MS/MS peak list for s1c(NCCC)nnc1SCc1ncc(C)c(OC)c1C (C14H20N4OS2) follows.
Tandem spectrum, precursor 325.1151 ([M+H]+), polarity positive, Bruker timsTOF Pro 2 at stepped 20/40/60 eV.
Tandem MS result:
182.064 100 C9H12NOS+
325.116 28 C14H21N4OS2+
166.033 19 C8H8NOS+
136.076 9 C8H10NO+
144.060 8 C5H10N3S+
120.081 8 C8H10N+
150.092 7 C9H12NO+
292.136 5
151.099 4
77.040 3
93.071 3
121.089 3 C8H11N+
91.055 2 C7H7+
148.076 2 C9H10NO+
